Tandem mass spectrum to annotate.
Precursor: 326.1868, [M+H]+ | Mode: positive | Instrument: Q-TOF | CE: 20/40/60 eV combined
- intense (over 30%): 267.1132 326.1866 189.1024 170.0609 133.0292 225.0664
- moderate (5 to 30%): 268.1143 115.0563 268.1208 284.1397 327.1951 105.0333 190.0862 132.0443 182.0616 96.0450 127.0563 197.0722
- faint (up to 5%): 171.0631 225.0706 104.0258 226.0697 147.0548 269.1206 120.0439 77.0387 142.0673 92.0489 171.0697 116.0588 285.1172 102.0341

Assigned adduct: [M+H]+. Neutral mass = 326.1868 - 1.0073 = 325.1795 Da.
Elemental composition C19H23N3O2 (+1.5 ppm, RDBE 10), picked from 27 formulas within 10 ppm.
Top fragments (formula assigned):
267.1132 C16H15N2O2+, loss of C3H9N
225.0664 C13H9N2O2+, loss of C6H15N
189.1024 C11H13N2O+, loss of C8H11NO
170.0609 C11H8NO+, loss of C8H16N2O
133.0292 C8H5O2+, loss of C11H19N3
Candidate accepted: CCCNC(=O)c1cccc(C(=O)N(c2cccnc2)C(C)C)c1, C19H23N3O2.
